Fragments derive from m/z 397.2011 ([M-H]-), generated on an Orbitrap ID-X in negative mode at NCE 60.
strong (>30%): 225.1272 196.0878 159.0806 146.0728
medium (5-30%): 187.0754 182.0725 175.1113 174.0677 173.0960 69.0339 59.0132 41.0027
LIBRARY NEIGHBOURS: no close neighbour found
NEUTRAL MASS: 398.2093
FORMULA: C24H30O5
FRAGMENTS: 225.1272 C16H17O-, 196.0878 C14H12O-, 187.0754 C12H11O2-, 182.0725 C13H10O-, 173.0960 C12H13O-, 159.0806 C11H11O-, 146.0728 C10H10O-, 59.0132 C2H3O2-
DIAGNOSTIC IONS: 59.0132 = acetate or sugar cross-ring ion
CLASS: Fatty Acyls / Fatty alcohols
SMILES: CC#CCC(C)C(O)C=CC1C(O)CC2Oc3c(CCCC(=O)O)cccc3C21
NAME: beraprost
